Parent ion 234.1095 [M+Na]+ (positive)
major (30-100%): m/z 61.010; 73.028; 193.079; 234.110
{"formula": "C11H17NO3", "precursor_ion": "C11H17NNaO3+", "fragments": "73.028 C3H5O2+", "smiles": "O=C(O)C1CCCN1C(=O)C1CCCC1", "instrument": "Orbitrap ID-X", "collision_energy": "NCE 30%"}
